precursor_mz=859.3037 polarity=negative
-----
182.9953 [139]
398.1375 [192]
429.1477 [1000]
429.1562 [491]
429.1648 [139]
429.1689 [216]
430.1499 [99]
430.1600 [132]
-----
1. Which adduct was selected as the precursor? [2M-H]-
2. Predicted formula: C22H26N2O5S
3. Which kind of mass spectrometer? Bruker timsTOF Pro 2
4. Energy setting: 40 eV
5. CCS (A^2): 279.1
